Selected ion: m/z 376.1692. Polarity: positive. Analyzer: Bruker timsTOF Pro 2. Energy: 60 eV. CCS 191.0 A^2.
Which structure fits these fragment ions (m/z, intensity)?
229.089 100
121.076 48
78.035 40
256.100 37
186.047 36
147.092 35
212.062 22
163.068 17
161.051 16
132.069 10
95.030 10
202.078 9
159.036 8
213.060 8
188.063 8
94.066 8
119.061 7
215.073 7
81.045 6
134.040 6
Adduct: [M+H]+
Formula: C20H18FN7
Smiles: Fc1ccc(-n2ncc3c(N4CCN(c5ccccn5)CC4)ncnc32)cc1
